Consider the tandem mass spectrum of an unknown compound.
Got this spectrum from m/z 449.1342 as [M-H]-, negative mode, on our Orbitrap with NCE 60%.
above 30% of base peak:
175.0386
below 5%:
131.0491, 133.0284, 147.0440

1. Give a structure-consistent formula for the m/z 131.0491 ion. C9H7O-
2. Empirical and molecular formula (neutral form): C24H22N2O7
3. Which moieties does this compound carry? carboxylic acid, amide, phenol, benzene ring, indole
4. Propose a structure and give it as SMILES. Cc1cc(=O)oc2cc(OC(C)C(=O)NC(Cc3c[nH]c4ccc(O)cc34)C(=O)O)ccc12
